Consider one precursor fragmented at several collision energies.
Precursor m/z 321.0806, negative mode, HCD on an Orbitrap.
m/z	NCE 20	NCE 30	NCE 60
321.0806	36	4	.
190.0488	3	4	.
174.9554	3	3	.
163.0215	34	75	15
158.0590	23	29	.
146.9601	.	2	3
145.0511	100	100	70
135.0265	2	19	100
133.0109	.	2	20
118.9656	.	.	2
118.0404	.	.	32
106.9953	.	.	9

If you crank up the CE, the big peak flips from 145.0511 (C7H5N4-) to 135.0265 (C8H7S-).
adduct: [M-H]-
fragments: 163.0215 C9H7OS-; 158.0590 C8H6N4-; 145.0511 C7H5N4-; 135.0265 C8H7S-; 133.0109 C8H5S-
formula: C17H14N4OS
smiles: c1coc(C(CNc2ncnc3ncccc23)c2ccsc2)c1
